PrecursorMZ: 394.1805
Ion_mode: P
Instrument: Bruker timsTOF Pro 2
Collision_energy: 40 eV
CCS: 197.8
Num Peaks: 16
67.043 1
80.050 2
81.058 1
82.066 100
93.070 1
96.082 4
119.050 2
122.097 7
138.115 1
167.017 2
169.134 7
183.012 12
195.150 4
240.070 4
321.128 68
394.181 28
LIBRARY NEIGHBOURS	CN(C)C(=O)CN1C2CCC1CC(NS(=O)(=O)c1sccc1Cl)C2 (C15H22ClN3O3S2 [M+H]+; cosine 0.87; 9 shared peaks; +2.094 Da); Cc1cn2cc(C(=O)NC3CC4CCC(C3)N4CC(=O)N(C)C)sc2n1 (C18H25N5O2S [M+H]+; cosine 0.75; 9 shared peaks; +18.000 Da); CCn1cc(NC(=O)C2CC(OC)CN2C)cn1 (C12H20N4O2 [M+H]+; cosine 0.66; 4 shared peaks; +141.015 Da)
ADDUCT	[M+H]+
FORMULA	C19H27N3O4S
FRAGMENTS	321.128 C16H21N2O3S+, 183.012 C8H7O3S+, 82.066 C5H8N+
SMILES	CN(C)C(=O)CN1C2CCC1CC(NS(=O)(=O)c1cccc3c1OCC3)C2
